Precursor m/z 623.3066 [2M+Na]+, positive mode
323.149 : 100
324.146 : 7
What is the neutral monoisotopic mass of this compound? 300.1586
Give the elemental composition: C16H20N4O2
Instrument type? Bruker timsTOF Pro 2
Collision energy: stepped 20/40/60 eV
CCS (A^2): 241.9
